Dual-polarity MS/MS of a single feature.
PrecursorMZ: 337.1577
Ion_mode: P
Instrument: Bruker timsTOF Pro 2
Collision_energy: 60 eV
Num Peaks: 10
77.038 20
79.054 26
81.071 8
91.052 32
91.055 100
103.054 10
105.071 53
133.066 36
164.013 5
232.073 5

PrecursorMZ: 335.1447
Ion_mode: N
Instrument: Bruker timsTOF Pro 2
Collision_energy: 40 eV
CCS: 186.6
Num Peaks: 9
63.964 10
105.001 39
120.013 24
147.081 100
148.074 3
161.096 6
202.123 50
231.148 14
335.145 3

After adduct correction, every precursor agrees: 336.1504 from 337.1577 as [M+H]+, 336.1520 from 335.1447 as [M-H]-.
{"formula": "C17H24N2O3S", "fragments": "from the [M+H]+ precursor, 133.066 C9H9O+; 105.071 C8H9+; 103.054 C8H7+; 91.055 C7H7+; 77.038 C6H5+", "smiles": "C(=O)(NC1CCN(S(=O)(=O)C2CC2)CC1)c1ccc(C)c(C)c1", "name": "N-[1-(cyclopropanesulfonyl)piperidin-4-yl]-3,4-dimethylbenzamide"}
